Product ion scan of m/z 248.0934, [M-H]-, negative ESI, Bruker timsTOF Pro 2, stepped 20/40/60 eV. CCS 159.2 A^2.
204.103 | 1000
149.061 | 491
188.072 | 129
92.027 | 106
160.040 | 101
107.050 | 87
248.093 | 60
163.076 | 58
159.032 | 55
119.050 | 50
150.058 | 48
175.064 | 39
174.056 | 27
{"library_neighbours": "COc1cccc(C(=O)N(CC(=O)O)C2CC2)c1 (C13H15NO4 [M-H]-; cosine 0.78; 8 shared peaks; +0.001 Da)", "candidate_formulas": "C13H15NO4 (+2.3 ppm), C14H11N5 (-3.1 ppm), C8H16ClN5O2 (+5.7 ppm), C11H20FNS2 (-5.8 ppm), C14H16FNS (+7.7 ppm); 10 CHNOPSFCl formulas within 10 ppm", "formula": "C13H15NO4", "smiles": "COc1cccc(C(=O)NC2(CC(=O)O)CC2)c1"}
